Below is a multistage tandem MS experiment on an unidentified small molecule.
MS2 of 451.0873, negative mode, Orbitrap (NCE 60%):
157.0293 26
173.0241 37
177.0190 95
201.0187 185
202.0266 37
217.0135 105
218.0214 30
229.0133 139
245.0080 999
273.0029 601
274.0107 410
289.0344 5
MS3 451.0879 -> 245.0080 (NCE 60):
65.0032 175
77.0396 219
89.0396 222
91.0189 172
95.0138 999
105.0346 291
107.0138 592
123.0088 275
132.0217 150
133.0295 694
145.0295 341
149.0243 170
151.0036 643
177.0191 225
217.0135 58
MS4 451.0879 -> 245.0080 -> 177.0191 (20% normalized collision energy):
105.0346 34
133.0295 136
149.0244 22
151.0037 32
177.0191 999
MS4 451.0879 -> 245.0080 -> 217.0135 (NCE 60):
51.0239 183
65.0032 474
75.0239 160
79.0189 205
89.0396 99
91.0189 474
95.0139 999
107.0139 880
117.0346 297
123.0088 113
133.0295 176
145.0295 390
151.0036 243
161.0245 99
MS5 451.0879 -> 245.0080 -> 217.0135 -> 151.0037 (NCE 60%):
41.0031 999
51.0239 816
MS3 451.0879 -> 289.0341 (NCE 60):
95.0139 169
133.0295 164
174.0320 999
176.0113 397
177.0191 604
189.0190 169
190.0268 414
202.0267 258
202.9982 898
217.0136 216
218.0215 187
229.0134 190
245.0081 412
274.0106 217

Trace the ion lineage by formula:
C20H19O12- -(C8H14O6)-> C12H5O6- -(CO)-> C11H5O5-
C20H19O12- -(C6H10O5)-> C14H9O7-
Adduct: [M-H]-
Formula: C20H20O12
Class: Benzopyrans / 1-benzopyrans
Smiles: COc1c(OC2OC(CO)C(O)C(O)C2O)cc(O)c2c(=O)c3c(O)ccc(O)c3oc12
